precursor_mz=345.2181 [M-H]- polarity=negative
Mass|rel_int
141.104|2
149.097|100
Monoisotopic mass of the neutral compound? 346.2256. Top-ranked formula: C20H30N2O3. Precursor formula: C20H29N2O3-. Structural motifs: amide; benzene ring; piperidine. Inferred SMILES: Cc1ccc(C(C)C)c(OC(C)C(=O)N2CCC(C)CC2C(N)=O)c1. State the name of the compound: 4-methyl-1-{2-[5-methyl-2-(propan-2-yl)phenoxy]propanoyl}piperidine-2-carboxamide. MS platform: Bruker timsTOF Pro 2. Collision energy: 40 eV. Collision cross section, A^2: 189.5.
